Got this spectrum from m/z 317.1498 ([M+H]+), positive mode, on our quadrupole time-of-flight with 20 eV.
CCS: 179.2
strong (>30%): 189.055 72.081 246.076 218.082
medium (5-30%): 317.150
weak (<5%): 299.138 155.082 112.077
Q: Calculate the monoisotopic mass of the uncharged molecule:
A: 316.1423
Q: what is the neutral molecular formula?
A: C17H20N2O4
Q: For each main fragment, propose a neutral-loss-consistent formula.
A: 299.138 C17H19N2O3+; 246.076 C13H12NO4+; 218.082 C12H12NO3+; 189.055 C11H9O3+; 72.081 C4H10N+
Q: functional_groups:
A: amide; methoxy; benzene ring; pyrrolidine; furan
Q: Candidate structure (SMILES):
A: COc1cccc2c(C)c(C(=O)NCC(=O)N3CCCC3)oc12
